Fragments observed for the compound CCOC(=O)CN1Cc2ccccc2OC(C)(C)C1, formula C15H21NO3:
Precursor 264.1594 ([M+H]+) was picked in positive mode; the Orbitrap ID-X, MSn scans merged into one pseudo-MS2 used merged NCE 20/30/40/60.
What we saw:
42.034:9[C2H4N+] 51.023:19[C4H3+] 55.054:38[C4H7+] 56.049:27[C3H6N+] 57.070:3[C4H9+] 65.039:10[C5H5+] 67.054:6[C5H7+] 77.039:17[C6H5+] 79.054:9[C6H7+] 82.065:4[C5H8N+] 84.081:100[C5H10N+] 91.054:21[C7H7+] 95.049:17[C6H7O+] 107.049:31[C7H7O+] 119.049:7[C8H7O+] 130.086:18[C6H12NO2+] 158.118:81[C8H16NO2+] 161.096:7[C11H13O+] 264.159:10[C15H22NO3+]
